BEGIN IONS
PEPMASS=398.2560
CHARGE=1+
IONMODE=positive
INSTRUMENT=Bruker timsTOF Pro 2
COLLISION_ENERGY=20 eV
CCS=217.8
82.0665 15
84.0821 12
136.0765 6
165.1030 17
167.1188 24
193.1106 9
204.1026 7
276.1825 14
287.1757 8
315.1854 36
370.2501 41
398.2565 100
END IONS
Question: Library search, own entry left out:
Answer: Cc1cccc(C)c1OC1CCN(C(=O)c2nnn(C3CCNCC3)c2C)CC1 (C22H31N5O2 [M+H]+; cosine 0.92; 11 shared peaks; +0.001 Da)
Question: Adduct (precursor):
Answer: [M+H]+
Question: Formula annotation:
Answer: C22H31N5O2
Question: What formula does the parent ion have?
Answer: C22H32N5O2+
Question: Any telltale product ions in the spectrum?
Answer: 84.0821 = tetrahydropyridinium (piperidine type)
Question: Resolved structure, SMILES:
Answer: Cc1ccc(C)c(OC2CCN(C(=O)c3nnn(C4CCNCC4)c3C)CC2)c1
